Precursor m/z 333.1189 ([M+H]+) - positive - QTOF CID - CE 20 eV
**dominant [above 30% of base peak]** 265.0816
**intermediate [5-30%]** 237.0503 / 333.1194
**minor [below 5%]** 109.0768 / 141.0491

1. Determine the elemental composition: C16H17FN4OS
2. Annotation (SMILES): CCn1c(SCCCn2ccnc2)nc2ccc(F)cc2c1=O
